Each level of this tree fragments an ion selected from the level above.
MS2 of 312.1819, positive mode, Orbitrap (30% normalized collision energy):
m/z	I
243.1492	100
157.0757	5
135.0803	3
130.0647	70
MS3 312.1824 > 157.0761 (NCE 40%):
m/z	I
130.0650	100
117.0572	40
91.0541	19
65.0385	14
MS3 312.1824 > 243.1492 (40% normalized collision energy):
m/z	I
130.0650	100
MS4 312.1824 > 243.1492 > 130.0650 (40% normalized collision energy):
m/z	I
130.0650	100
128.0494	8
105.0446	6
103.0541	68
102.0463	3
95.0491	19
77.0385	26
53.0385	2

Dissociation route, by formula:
C17H22N5O+ -(C7H13N3O)-> C10H9N2+
C17H22N5O+ -(C2H3N3)-> C15H19N2O+ -(C6H11NO)-> C9H8N+
Question: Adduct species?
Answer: [M+H]+
Question: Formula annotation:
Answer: C17H21N5O
Question: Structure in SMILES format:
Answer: CC(C)C(Cn1ccnn1)NC(=O)Cn1ccc2ccccc21
